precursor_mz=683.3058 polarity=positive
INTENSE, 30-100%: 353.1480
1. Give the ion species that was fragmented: [2M+Na]+
2. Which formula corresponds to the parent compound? C18H22N2O4
3. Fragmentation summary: 353.1480 C18H22N2NaO4+
4. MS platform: Bruker timsTOF Pro 2
5. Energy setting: 40 eV
6. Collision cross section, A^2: 262.8
